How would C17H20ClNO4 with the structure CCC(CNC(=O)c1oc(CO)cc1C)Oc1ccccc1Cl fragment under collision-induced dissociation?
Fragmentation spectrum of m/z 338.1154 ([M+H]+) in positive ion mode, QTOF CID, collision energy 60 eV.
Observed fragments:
Mz = [65.0395, 83.0501, 93.0341, 109.0290, 110.0606, 111.0450, 138.0563, 139.0396]
relInt = [3, 55, 5, 4, 3, 2, 6, 100]
Ion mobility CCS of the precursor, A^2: 180.0
